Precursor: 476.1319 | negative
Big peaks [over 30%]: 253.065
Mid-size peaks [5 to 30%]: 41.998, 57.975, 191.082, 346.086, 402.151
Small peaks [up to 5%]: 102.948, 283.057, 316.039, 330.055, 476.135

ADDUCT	[M-H]-
CANDIDATE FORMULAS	C22H27N3O5S2 (-0.1 ppm), C24H26Cl2FN3O2 (+1.2 ppm), C25H23F4NO2S (+1.3 ppm), C16H30Cl2FN5O4S (+2.6 ppm), C20H24N5O7P (-4.5 ppm); 160 CHNOPSFCl formulas within 5 ppm
FORMULA	C22H27N3O5S2
FRAGMENTS	253.065 C11H13N2O3S-; 57.975 CNS-; 41.998 CNO-
SMILES	CCCCN1C(SCC(=O)NCc2cccc(OC)c2OC)=NS(=O)(=O)c2ccccc21
INSTRUMENT	Orbitrap ID-X
COLLISION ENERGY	NCE 15/20/60 merged
